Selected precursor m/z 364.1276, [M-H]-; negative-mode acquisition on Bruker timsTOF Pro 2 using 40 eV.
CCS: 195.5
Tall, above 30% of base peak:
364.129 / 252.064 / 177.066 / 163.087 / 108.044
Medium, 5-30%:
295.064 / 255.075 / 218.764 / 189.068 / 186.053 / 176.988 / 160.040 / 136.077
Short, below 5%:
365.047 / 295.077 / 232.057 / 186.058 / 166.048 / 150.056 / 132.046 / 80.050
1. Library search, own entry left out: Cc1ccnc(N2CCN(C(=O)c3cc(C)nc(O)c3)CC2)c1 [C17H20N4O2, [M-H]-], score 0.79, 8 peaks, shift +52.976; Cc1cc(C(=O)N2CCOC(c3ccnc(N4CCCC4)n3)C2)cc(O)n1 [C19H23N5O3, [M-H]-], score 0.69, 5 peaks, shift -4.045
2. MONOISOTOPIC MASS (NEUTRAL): 365.1351
3. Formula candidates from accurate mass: C18H18F3N3O2 (-0.6 ppm), C11H23F4N5S2 (+4.9 ppm), C12H25F2NO7S (+7.9 ppm); 84 CHNOPSFCl formulas within 10 ppm
4. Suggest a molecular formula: C18H18F3N3O2
5. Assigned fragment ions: 186.053 C9H7F3N-; 177.066 C9H9N2O2-; 163.087 C9H11N2O-; 160.040 C9H6NO2-; 108.044 C6H6NO-
6. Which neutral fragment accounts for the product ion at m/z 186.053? C9H10N2O2
7. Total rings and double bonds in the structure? 10
8. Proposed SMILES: Cc1cc(C(=O)N2CCN(c3ccc(C(F)(F)F)cc3)CC2)cc(O)n1
